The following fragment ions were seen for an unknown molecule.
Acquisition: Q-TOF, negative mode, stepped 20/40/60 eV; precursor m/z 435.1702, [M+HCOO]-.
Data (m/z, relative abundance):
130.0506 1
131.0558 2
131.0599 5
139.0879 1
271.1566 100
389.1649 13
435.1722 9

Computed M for [M+HCOO]-: 435.1702 - 44.9982 = 390.1720
Taking C19H26N4O3S from the 109 candidates at 10 ppm (-1.4 ppm error, RDBE 9).
Fragment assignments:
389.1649 C19H25N4O3S-, loss of formic acid from the adduct (CH2O2)
271.1566 C15H19N4O-, loss of C5H8O4S
131.0599 C8H7N2-, loss of C12H20N2O5S
Assigned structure Cc1nc2cc(C(=O)NC3CCCCC3N)ccc2n1C1CCS(=O)(=O)C1; molecular formula C19H26N4O3S.
